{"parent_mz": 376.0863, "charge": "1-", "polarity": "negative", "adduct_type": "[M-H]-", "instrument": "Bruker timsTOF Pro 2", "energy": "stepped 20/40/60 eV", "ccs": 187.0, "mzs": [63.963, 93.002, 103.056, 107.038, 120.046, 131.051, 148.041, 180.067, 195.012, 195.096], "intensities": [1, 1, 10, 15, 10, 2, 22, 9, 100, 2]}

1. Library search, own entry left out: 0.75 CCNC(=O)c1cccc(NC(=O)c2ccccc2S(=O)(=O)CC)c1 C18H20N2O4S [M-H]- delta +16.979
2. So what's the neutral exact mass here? 377.0933
3. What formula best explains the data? C18H19NO6S
4. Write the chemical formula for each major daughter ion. 195.012 C9H7O3S-, 180.067 C9H10NO3-, 148.041 C8H6NO2-, 120.046 C7H6NO-, 107.038 C6H5NO-
5. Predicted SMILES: CCS(=O)(=O)c1ccccc1C(=O)Nc1cccc(OCC(=O)OC)c1
